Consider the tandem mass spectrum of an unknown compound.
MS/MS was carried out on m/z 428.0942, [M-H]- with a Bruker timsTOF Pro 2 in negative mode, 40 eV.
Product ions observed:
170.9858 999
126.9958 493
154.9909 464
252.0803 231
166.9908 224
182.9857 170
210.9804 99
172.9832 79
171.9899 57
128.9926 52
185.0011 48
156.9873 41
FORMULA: C19H24ClNO6S
SMILES: C1(N(C(=O)COC(=O)c2cc(Cl)ccc2O)C2CCCCC2)CCS(=O)(=O)C1
